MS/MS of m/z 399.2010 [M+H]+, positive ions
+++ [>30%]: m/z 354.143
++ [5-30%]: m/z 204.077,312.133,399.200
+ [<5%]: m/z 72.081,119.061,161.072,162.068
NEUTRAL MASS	398.1930
FORMULA	C19H25F3N4O2
PRECURSOR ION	C19H26F3N4O2+
FRAGMENTS	354.143 C17H19F3N3O2+, 312.133 C15H17F3N3O+, 204.077 C10H10N3O2+
GROUPS	amide, tertiary amine, benzene ring, imidazole, trifluoromethyl
SMILES	C1CC(C(F)(F)F)CCC1NC(=O)c1ccc2[nH]c(=O)n(CCN(C)C)c2c1
INSTRUMENT	Bruker timsTOF Pro 2
COLLISION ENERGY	40 eV
CCS	206.3
